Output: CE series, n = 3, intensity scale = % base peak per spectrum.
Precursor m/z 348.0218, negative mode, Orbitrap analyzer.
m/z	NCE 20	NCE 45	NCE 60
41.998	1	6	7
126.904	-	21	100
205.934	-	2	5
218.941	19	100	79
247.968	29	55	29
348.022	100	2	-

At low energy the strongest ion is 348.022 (C11H15IN3O2-), but at high energy 126.904 (I-) outgrows it.
adduct	[M-H]-
formula	C11H16IN3O2
smiles	CC(C)(C)OC(=O)N1CCc2nc(I)[nH]c2C1
